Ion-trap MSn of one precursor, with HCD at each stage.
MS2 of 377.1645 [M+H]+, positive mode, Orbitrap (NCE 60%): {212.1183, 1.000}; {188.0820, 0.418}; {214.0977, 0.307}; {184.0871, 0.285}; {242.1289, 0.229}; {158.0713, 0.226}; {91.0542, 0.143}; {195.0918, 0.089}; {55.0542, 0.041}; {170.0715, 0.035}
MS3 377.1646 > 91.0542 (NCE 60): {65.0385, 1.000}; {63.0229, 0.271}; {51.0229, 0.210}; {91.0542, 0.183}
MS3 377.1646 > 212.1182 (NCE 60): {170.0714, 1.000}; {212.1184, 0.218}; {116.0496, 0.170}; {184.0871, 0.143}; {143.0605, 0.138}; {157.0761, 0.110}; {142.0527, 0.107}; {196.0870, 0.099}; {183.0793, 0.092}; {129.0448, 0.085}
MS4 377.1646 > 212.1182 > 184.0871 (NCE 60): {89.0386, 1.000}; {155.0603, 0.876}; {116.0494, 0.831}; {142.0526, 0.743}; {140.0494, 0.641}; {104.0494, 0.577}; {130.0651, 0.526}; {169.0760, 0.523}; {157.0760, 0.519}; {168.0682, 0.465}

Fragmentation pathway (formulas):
C18H25N4O3S+ -(C5H11NO3S)-> C13H14N3+ -(C2H4)-> C11H10N3+
{"formula": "C18H24N4O3S", "smiles": "CN(C1CCCN(c2nc3c(cc2C#N)COCC3)C1)S(=O)(=O)C1CC1"}
